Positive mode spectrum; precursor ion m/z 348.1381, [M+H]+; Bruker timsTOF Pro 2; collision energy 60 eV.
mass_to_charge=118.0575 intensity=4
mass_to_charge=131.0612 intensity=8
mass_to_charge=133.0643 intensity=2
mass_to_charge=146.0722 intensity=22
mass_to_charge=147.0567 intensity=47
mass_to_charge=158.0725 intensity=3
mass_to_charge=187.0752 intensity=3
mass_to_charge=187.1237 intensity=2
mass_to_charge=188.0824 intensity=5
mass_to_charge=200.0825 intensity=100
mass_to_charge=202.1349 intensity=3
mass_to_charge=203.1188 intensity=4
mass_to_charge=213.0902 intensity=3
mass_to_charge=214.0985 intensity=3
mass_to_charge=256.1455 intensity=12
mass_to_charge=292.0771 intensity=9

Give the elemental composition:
C17H21N3O3S
What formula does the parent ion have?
C17H22N3O3S+
Total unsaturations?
9
Proposed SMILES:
O=S1(=O)CCC(c2nc(-c3ccc(N4CCCCC4)cc3)no2)C1
Compound:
3-{3-[4-(piperidin-1-yl)phenyl]-1,2,4-oxadiazol-5-yl}-1lambda6-thiolane-1,1-dione
